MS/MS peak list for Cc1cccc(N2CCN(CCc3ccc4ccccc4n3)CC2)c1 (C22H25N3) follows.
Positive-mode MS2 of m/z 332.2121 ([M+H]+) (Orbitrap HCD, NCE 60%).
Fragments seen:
  70.0649	100
  146.0964	56
  118.0649	23
  174.1154	21
  189.1389	14
  42.0337	7
